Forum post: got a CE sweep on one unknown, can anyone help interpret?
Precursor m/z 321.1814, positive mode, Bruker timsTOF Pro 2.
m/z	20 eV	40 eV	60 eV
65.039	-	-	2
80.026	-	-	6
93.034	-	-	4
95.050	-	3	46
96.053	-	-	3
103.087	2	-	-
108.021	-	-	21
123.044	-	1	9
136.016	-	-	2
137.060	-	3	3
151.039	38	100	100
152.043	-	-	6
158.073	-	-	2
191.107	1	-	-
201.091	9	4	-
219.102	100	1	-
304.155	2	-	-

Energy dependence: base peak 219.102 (C13H15O3+) at low CE -> 151.039 (C8H7O3+) at high CE.
Q: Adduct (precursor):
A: [M+H]+
Q: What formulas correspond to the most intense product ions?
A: 219.102 C13H15O3+, 151.039 C8H7O3+, 95.050 C6H7O+
Q: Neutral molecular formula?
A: C17H24N2O4
Q: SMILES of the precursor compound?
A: COc1ccc(C(=O)N(C)CCC(N)=O)c(OC2CCCC2)c1
